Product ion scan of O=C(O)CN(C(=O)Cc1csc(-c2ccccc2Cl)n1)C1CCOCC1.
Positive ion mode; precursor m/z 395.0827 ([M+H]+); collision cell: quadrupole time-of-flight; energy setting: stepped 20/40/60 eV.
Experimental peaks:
138.0114 9
160.0978 10 C7H14NO3+
207.9996 100 C10H7ClNS+
235.9943 22 C11H7ClNOS+
254.0049 30
311.0266 16 C13H12ClN2O3S+
377.0734 8 C18H18ClN2O3S+
395.0840 71 C18H20ClN2O4S+
CCS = 191.8
